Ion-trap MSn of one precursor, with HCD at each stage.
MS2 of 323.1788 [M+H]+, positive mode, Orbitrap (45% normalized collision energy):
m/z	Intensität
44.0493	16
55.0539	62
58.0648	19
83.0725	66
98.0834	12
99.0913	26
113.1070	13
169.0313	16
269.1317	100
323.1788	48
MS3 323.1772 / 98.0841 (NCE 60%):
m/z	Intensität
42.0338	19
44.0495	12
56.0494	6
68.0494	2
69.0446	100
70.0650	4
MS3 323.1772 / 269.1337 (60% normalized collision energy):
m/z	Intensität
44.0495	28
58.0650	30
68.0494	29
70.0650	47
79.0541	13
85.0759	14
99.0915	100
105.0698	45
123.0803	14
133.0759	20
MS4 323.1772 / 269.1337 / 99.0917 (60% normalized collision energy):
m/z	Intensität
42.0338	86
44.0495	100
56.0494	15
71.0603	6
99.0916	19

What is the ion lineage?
C17H27N2O2S+, minus C12H17O2S gives C5H10N2+
C17H27N2O2S+, minus C4H6 gives C13H21N2O2S+, minus C8H10O2S gives C5H11N2+
Molecular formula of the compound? C17H26N2O2S. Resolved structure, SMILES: N1(S(=O)(=O)c2ccc(C)c(C)c2)CCCN(C2CCC2)CC1.
